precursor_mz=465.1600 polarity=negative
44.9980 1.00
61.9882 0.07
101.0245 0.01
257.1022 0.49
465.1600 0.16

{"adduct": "[M+HCOO]-", "formula": "C18H28O11", "fragments": "257.1022 C12H17O6-; 44.9980 CHO2-", "smiles": "COC(=O)C1=COC(OC2OC(CO)C(O)C(O)C2O)C2C(C)OC(OC)CC12", "reported_from": "Cornus officinalis, Sarracenia purpurea, Sarracenia alata", "instrument": "Orbitrap ID-X", "collision_energy": "NCE 15"}
